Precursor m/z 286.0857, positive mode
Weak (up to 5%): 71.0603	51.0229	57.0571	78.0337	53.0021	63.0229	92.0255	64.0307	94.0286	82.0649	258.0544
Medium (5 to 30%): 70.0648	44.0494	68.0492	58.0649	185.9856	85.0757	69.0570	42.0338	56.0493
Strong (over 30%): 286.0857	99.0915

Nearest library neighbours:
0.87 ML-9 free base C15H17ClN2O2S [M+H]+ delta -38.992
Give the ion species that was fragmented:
[M+H]+
Uncharged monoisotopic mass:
285.0783
Which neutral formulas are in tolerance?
C11H15N3O4S (+0.3 ppm), C9H9F2N7O2 (-0.5 ppm), C11H12F5NO2 (-1.4 ppm), C14H11F4NO (+2.6 ppm); 16 CHNOPSFCl formulas within 5 ppm
State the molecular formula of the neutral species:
C11H15N3O4S
Interpret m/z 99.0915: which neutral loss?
C6H5NO4S
Rings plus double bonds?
6
Report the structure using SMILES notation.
O=[N+]([O-])c1ccccc1S(=O)(=O)N1CCCNCC1
MS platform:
Orbitrap ID-X, MSn scans merged into one pseudo-MS2
Collision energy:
NCE 20/40/45/60 merged
